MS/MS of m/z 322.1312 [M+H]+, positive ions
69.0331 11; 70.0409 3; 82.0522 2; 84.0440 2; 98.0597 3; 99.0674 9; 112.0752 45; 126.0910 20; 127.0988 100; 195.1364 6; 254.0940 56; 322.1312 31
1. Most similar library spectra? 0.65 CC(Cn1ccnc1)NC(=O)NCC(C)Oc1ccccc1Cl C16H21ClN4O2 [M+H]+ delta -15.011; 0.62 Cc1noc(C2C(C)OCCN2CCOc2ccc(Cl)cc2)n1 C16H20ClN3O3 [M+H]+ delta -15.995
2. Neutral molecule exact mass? 321.1244
3. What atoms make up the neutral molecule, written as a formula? C16H20ClN3O2
4. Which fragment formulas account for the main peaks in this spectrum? 254.0940 C13H17ClNO2+, 127.0988 C7H13NO+, 112.0752 C6H10NO+
5. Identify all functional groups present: amide; benzene ring; imidazole; aryl chloride
6. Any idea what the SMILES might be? CC(C)(Oc1ccc(Cl)cc1)C(=O)NCCCn1ccnc1
7. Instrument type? Orbitrap ID-X
8. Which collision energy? NCE 20/30/60 merged
